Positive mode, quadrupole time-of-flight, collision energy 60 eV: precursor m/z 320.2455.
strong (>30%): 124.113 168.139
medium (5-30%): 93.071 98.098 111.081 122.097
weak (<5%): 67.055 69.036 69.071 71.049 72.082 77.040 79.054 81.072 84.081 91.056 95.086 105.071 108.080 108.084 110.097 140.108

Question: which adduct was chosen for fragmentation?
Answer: [M+H]+
Question: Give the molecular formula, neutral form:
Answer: C17H29N5O
Question: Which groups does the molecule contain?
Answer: tertiary amine; piperidine
Question: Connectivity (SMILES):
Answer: CC(c1nnnn1C1CCCCC1)N1CCC2OCCCC2C1
